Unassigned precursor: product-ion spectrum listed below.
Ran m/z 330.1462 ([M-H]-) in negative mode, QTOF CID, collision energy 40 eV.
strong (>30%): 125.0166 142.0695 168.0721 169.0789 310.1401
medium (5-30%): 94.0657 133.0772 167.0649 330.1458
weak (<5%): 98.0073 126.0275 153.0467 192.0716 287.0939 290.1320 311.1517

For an [M-H]- ion, the uncharged species has mass 330.1462 + 1.0073 = 331.1535 Da.
formula_candidates=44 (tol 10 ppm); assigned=C15H23F2N3OS; error=+1.5 ppm; rdbe=5
Annotated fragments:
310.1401 C15H21FN3OS-, loss of hydrogen fluoride (FH)
290.1320 C15H20N3OS-, loss of F2H2
168.0721 C8H12N2S-, loss of C7H10F2NO
167.0649 C8H11N2S-, loss of C7H11F2NO
142.0695 C7H12NS-, loss of C8H10F2N2O
94.0657 C6H8N-, loss of C9H14F2N2OS
Interpreted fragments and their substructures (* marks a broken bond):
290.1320 *C1(*)CCCN(C(=O)Nc2sc(C)nc2CC(C)C)CC1
168.0721 *Nc1sc(C)nc1CC(C)C
167.0649 *Nc1sc(C)nc1CC(C)C
The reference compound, Cc1nc(CC(C)C)c(NC(=O)N2CCCC(F)(F)CC2)s1, has the formula C15H23F2N3OS.
